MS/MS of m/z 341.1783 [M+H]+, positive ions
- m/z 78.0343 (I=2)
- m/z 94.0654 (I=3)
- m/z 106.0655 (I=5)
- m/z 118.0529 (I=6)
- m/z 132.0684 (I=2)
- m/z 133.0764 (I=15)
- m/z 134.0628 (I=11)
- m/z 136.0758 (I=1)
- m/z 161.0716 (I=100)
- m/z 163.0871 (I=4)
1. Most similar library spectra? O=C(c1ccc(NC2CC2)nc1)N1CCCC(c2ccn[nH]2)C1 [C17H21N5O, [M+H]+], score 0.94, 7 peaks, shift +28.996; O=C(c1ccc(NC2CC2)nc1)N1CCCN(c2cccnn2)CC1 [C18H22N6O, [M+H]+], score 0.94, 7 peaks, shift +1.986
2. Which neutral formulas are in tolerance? C19H21FN4O (+3.2 ppm), C9H19F3N10O (+4.4 ppm), C18H25FO5 (+7.1 ppm), C17H31Cl2FO (-7.6 ppm), C16H27F3O2S (+7.8 ppm); 41 CHNOPSFCl formulas within 10 ppm
3. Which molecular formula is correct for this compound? C19H21FN4O
4. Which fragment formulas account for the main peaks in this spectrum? 163.0871 C9H11N2O+, 161.0716 C9H9N2O+, 133.0764 C8H9N2+, 118.0529 C7H6N2+
5. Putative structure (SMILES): O=C(Nc1c(F)cccc1N1CCCC1)c1ccc(NC2CC2)nc1
6. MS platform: Bruker timsTOF Pro 2
7. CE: 40 eV
8. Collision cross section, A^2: 183.6
